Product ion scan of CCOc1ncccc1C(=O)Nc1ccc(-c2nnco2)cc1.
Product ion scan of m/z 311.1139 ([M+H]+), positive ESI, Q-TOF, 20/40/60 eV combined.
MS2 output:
+++, > 30 %	122.0242
++, 5–30 %	94.0291, 120.0448, 150.0555, 162.0669, 265.0724, 283.0829, 311.1142
+, ≤ 5 %	66.0343, 121.0285, 124.0366, 195.0552, 222.0667, 223.0535, 255.0883
CCS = 175.3
